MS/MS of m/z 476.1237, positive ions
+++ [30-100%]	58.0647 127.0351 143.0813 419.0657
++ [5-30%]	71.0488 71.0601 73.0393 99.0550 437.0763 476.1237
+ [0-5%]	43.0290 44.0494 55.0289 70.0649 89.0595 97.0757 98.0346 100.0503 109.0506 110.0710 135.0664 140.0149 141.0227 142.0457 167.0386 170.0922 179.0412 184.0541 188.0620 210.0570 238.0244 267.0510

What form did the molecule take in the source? [M+H]+. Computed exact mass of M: 475.1160. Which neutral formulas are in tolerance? C15H24F2N3O10P (-0.7 ppm), C11H29ClF2N7O3PS2 (-0.7 ppm), C18H23F2N5O4S2 (+1.0 ppm), C29H13N7O (-3.7 ppm); 182 CHNOPSFCl formulas within 5 ppm. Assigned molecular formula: C18H23F2N5O4S2. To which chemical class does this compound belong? Thioethers / Aryl thioethers. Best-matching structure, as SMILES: CC(Nc1cc(NS(=O)(=O)N2CCC2)nc(SCc2cccc(F)c2F)n1)C(O)CO. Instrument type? Orbitrap ID-X, MSn scans merged into one pseudo-MS2. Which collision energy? stepped or merged NCE 20/30/40/60.
